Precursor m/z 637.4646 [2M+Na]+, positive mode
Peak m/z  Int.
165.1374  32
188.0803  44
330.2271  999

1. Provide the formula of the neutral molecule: C16H29N5O
2. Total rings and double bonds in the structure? 5
3. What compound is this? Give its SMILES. CCN(CC)C1CCN(C(=O)NCc2ccn(C(C)C)n2)C1
4. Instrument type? Bruker timsTOF Pro 2
5. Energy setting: stepped 20/40/60 eV
6. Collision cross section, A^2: 257.6
